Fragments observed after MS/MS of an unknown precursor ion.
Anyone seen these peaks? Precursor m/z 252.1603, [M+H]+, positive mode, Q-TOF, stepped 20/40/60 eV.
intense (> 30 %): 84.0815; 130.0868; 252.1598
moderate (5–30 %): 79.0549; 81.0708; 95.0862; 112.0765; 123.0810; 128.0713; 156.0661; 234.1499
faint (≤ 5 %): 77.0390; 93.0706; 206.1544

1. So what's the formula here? C14H21NO3
2. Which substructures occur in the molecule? carboxylic acid; amide; piperidine
3. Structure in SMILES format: C1=C(CC(=O)N2CCCC(C(=O)O)C2)CCCC1
